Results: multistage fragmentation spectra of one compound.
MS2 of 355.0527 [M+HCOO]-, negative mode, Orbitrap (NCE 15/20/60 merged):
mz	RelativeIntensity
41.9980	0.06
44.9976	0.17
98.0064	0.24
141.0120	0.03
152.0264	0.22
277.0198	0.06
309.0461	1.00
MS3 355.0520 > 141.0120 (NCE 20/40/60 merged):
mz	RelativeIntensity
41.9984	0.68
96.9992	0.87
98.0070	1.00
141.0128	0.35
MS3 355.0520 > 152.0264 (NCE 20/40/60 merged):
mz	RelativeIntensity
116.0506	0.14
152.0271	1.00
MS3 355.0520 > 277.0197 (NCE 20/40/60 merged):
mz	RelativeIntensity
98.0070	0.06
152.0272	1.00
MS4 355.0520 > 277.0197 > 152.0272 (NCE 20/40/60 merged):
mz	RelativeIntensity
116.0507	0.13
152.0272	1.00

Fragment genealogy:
C15H16ClN2O4S- -(C10H11ClO3)-> C5H5N2OS-
C15H16ClN2O4S- -(C7H9NO4S)-> C8H7ClN-
C15H16ClN2O4S- -(C2H6O3)-> C13H10ClN2OS- -(C5H3NOS)-> C8H7ClN-
- Molecular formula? C14H15ClN2O2S
- Structure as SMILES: COC(CNC(=O)Nc1cccs1)c1ccccc1Cl
